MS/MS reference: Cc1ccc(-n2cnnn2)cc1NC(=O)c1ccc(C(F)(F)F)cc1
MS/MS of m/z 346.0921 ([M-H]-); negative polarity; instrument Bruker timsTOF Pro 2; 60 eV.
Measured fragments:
115.0305  13; 117.0467  15; 125.0213  6; 128.0382  15; 129.0457  23; 142.0411  15; 144.0571  32; 145.0278  85; 158.0365  89; 171.0443  16; 172.0517  100; 299.0667  5
